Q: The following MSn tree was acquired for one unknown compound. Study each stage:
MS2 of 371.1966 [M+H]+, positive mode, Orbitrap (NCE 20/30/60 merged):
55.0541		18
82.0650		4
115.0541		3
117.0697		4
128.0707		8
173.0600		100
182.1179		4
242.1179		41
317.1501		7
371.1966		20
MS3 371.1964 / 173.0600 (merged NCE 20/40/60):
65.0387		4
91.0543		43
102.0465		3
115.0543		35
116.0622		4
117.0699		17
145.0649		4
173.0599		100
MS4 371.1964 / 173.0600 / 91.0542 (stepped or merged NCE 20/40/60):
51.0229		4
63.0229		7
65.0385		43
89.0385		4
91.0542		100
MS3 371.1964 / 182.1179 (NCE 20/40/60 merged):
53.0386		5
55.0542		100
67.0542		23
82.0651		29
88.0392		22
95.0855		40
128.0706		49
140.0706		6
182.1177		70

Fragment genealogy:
C21H27N2O4+, minus C10H18N2O2 gives C11H9O2+, minus C4H2O2 gives C7H7+
C21H27N2O4+, minus C11H11NO2 gives C10H16NO2+
1. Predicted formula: C21H26N2O4
2. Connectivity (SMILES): Cc1cc2occ(C(=O)NC3CC(N(CC(=O)O)CC4CC4)C3)c2cc1C
